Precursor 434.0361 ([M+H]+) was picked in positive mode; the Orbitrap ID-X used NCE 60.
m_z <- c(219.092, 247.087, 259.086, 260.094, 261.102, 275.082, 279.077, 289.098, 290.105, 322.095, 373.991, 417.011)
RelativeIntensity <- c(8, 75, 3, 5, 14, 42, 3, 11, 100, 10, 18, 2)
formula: C18H16IN3O2
smiles: COc1cccc(Nc2c(C(N)=O)cnc3c(C)cc(I)cc23)c1
